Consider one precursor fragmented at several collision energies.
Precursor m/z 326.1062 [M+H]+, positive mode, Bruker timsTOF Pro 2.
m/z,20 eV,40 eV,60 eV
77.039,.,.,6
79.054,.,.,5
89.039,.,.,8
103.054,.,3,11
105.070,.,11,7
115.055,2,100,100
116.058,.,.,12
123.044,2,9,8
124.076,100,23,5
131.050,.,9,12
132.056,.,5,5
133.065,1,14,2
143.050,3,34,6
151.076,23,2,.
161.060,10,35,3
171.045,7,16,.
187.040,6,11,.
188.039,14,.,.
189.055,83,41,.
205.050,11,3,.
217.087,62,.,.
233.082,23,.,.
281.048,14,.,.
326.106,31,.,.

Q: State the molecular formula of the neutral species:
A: C15H19NO5S
Q: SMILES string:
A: CCOc1ccccc1OCc1ccc(S(=O)(=O)N(C)C)o1
